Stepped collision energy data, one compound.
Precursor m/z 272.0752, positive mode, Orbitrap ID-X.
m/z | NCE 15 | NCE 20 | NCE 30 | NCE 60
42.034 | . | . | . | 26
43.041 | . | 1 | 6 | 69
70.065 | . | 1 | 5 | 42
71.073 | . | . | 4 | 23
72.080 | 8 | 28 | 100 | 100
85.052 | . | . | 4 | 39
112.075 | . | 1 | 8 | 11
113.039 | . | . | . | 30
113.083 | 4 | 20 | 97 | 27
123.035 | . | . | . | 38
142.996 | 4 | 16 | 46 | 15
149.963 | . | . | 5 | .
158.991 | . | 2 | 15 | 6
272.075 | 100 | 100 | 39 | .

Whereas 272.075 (C12H15FNO3S+) is the most intense fragment under gentle conditions, 72.080 (C4H10N+) prevails under harsh ones.
Precursor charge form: [M+H]+
Which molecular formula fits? C12H14FNO3S
What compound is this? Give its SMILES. O=C(CS(=O)(=O)c1ccc(F)cc1)N1CCCC1
